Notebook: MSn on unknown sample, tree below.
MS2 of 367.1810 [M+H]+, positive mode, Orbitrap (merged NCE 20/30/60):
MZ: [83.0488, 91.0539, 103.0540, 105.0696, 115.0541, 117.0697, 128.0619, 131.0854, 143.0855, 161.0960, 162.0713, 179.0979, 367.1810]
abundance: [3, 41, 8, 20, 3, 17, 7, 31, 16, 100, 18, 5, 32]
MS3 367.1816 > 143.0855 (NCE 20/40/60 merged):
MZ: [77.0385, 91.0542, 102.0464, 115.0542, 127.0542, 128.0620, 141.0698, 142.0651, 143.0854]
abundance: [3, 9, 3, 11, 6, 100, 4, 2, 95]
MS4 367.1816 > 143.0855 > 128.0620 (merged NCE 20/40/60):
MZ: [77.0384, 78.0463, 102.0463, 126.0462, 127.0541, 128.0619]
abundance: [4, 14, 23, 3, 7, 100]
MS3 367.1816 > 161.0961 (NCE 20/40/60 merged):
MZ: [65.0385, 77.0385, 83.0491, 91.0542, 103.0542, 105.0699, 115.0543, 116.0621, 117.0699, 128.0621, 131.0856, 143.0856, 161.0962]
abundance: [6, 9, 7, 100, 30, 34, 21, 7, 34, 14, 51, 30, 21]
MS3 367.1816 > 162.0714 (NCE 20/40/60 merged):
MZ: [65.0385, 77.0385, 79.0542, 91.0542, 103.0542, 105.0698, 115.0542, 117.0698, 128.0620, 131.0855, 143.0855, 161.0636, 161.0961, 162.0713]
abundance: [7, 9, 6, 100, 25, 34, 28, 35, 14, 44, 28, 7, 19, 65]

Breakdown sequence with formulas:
C22H24FN2O2+ -(C11H13FN2O2)-> C11H11+ -(CH3)-> C10H8+
C22H24FN2O2+ -(C11H11FN2O)-> C11H13O+
C22H24FN2O2+ -(C12H15NO2)-> C10H9FN+
Formula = C22H23FN2O2
Smiles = O1CCC(C(=O)NCCc2c[nH]c3ccc(F)cc23)(c2ccccc2)CC1
